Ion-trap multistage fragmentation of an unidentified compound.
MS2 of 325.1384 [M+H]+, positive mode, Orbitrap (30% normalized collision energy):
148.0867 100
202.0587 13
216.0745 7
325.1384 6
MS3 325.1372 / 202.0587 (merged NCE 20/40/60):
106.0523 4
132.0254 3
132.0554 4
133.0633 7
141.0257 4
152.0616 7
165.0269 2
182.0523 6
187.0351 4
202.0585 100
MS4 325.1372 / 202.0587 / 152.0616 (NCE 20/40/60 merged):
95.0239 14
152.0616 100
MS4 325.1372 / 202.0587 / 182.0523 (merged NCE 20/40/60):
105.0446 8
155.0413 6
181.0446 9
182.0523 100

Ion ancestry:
C14H16F3N6+, minus C6H9N3 gives C8H7F3N3+, minus CF2 gives C7H7FN3+
C14H16F3N6+, minus C6H9N3 gives C8H7F3N3+, minus FH gives C8H6F2N3+
Question: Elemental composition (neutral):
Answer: C14H15F3N6
Question: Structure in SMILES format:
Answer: Cc1ccc(N2CC(N(C)c3nccc(C(F)(F)F)n3)C2)nn1
